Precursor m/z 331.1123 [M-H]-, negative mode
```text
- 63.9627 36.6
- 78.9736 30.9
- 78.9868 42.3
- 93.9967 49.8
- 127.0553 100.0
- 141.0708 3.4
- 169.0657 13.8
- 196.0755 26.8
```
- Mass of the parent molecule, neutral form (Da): 332.1195
- Suggest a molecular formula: C17H20N2O3S
- Note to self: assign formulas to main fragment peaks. 127.0553 C10H7-, 93.9967 CH4NO2S-, 78.9868 CH3O2S-
- Translate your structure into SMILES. O=S(C)(=O)N1CCC(NC(=O)c2ccc3ccccc3c2)CC1
- Which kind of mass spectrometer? Bruker timsTOF Pro 2
- Energy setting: 60 eV
- CCS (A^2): 183.2
